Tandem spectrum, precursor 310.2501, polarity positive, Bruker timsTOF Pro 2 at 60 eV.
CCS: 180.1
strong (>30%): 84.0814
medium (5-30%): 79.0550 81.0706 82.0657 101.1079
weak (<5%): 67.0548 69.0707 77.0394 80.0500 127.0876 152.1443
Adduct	[M+H]+
Neutral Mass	309.2416
Precursor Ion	C17H32N3O2+
Fragments	101.1079 C5H13N2+, 84.0814 C5H10N+, 82.0657 C5H8N+, 81.0706 C6H9+, 79.0550 C6H7+
Diagnostic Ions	84.0814 = tetrahydropyridinium (piperidine type), 69.0707 = prenyl cation
Formula	C17H31N3O2
Rdbe	4
Groups	alcohol; tertiary amine; urea; piperidine; prenyl
Smiles	CC(C)=CCN1CCC(NC(=O)NC(C)(CO)C2CC2)CC1
